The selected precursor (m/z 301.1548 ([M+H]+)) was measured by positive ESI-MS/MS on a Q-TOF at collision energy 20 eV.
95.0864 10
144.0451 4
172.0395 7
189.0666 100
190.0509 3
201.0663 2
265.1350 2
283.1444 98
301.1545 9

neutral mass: 300.1474
formula: C17H20N2O3
precursor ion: C17H21N2O3+
neutral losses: H2O (water) to 283.1444
smiles: O=C(NCC1(O)CCCCC1)c1cc(=O)c2ccccc2[nH]1
